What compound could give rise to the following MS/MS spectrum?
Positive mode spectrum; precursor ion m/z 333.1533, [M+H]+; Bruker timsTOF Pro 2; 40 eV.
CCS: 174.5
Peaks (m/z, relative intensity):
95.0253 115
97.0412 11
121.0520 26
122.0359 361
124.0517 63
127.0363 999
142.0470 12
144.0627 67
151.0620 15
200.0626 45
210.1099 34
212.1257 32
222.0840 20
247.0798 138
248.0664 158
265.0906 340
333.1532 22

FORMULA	C17H18F2N4O
NAME	4-amino-N-cyclopentyl-N-[(2,6-difluorophenyl)methyl]pyrimidine-5-carboxamide
SMILES	Nc1ncncc1C(=O)N(Cc1c(F)cccc1F)C1CCCC1
